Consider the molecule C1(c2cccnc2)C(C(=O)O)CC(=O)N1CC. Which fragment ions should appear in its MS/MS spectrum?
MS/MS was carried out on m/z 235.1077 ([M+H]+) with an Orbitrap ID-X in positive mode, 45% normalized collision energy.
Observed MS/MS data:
44.0495 -> 11; 80.0494 -> 98; 84.0808 -> 29; 91.0543 -> 2; 103.0543 -> 2; 107.0604 -> 5; 118.0652 -> 18; 120.0808 -> 100; 146.0602 -> 10; 164.0708 -> 46; 192.0657 -> 4; 235.1079 -> 6
